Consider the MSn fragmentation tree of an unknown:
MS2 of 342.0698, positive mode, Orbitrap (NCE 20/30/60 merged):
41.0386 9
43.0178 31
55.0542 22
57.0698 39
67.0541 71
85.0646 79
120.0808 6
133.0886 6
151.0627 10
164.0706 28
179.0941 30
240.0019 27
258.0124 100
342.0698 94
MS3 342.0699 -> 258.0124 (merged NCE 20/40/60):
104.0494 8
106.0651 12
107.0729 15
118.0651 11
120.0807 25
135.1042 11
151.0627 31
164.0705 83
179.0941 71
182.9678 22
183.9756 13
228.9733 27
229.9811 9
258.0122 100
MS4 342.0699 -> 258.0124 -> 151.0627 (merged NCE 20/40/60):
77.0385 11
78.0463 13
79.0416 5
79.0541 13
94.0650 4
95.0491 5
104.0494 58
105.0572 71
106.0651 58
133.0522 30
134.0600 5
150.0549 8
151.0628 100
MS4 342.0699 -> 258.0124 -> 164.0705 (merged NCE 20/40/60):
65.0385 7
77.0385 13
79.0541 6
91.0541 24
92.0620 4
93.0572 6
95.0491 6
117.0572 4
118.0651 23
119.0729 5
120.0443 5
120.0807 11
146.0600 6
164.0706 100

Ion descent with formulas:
C15H21BrNO3+ -(C5H8O)-> C10H13BrNO2+
ADDUCT	[M+H]+
FORMULA	C15H20BrNO3
SMILES	CCN(c1cc(Br)cc(C(=O)O)c1C)C1CCOCC1
